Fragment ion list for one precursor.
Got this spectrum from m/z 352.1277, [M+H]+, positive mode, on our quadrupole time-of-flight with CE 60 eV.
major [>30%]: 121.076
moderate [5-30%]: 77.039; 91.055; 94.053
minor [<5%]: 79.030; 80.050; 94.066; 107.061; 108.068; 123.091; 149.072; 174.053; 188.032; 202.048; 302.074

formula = C17H16F3N3O2
smiles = c1c(C(F)(F)F)ccc2c1N(C(=O)c1cc(C)nnc1CC)CCO2
name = 4-(3-ethyl-6-methylpyridazine-4-carbonyl)-6-(trifluoromethyl)-3,4-dihydro-2H-1,4-benzoxazine
